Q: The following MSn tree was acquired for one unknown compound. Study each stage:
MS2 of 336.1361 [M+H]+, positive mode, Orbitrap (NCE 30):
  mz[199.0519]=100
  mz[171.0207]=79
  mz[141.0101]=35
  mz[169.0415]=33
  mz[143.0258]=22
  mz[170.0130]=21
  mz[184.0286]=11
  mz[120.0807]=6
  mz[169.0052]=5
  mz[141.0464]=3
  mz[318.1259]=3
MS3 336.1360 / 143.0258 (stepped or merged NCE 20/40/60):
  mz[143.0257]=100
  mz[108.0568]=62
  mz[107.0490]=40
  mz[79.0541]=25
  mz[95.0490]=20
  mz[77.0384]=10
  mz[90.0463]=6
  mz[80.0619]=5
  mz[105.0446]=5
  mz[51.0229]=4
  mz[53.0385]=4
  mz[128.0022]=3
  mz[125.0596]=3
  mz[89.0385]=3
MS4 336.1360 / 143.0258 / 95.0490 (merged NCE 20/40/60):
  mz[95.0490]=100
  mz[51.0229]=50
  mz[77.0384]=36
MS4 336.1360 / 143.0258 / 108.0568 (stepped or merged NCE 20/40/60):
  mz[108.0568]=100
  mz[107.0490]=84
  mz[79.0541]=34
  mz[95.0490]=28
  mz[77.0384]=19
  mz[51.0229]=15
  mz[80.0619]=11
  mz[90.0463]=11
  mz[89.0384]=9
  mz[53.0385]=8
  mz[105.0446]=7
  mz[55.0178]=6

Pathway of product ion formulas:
C18H23ClNO3+, minus C11H15NO2 gives C7H8ClO+, minus CHCl gives C6H7O+
C18H23ClNO3+, minus C11H15NO2 gives C7H8ClO+, minus Cl gives C7H8O+
{"formula": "C18H22ClNO3", "smiles": "CCOc1c(CNCC(O)c2ccccc2)cc(Cl)cc1OC"}
